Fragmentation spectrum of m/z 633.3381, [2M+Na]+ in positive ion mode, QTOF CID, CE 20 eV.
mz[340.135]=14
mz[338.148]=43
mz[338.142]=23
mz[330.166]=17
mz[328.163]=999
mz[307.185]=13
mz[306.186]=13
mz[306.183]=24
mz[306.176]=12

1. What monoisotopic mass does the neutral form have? 305.1739
2. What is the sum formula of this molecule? C16H23N3O3
3. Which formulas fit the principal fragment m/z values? 328.163 C16H23N3NaO3+
